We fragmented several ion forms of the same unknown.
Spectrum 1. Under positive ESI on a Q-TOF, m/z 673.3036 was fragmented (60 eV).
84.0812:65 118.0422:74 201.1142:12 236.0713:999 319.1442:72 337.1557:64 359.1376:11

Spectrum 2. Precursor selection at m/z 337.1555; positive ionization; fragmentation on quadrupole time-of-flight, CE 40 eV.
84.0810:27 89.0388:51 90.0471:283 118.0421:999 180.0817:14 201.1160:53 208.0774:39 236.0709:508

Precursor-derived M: 336.1482 from 673.3036 as [2M+H]+, 336.1482 from 337.1555 as [M+H]+.
Formula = C20H20N2O3
Fragments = from the [M+H]+ precursor, 236.0709 C15H10NO2+; 201.1160 C13H15NO+; 118.0421 C8H6O+; 90.0471 C7H6+; 89.0388 C7H5+
Smiles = N#Cc1cccc(OCc2cccc(C(=O)N3CCCC(O)C3)c2)c1
Name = 3-{[3-(3-hydroxypiperidine-1-carbonyl)phenyl]methoxy}benzonitrile
